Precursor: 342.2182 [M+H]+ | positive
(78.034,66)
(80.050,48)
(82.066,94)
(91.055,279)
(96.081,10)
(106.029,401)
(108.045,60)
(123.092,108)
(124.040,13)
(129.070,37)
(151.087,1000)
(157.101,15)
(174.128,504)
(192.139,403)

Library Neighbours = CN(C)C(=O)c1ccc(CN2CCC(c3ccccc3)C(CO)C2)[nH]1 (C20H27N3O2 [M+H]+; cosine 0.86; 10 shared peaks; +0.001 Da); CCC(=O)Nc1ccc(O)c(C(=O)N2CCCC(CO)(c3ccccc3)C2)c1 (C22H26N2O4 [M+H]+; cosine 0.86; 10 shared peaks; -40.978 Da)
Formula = C20H27N3O2
Fragments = 192.139 C12H18NO+; 174.128 C12H16N+; 151.087 C8H11N2O+; 106.029 C6H4NO+; 91.055 C7H7+
Groups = amide, alcohol, tertiary amine, benzene ring, piperidine
Smiles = CN(C)C(=O)c1ccc(CN2CCCC(CO)(c3ccccc3)C2)[nH]1
Instrument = Bruker timsTOF Pro 2
Collision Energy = 40 eV
Ccs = 184.3
